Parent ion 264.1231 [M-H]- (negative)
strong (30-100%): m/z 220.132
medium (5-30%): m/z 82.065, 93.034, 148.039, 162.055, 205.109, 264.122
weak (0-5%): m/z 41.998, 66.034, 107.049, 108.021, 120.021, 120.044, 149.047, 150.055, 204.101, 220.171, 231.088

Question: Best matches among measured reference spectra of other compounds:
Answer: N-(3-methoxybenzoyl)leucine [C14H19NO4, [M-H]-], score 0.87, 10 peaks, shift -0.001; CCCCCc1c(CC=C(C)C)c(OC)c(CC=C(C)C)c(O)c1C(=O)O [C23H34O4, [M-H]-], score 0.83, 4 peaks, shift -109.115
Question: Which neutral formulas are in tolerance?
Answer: C9H20ClN5O2 (-0.7 ppm), C12H21F2NOS (-3.1 ppm), C14H19NO4 (-3.9 ppm); 6 CHNOPSFCl formulas within 5 ppm
Question: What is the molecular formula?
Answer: C14H19NO4
Question: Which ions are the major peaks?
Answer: 220.132 C13H18NO2-, 162.055 C9H8NO2-, 148.039 C8H6NO2-, 93.034 C6H5O-, 82.065 C5H8N-
Question: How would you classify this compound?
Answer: Carboxylic acids and derivatives / Amino acids, peptides, and analogues
Question: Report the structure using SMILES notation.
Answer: COc1ccc(C(=O)NC(CC(C)C)C(=O)O)cc1
Question: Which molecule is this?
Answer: (2R)-2-[(4-methoxyphenyl)formamido]-4-methylpentanoic acid
Question: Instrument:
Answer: Orbitrap ID-X
Question: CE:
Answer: 30% (normalized)
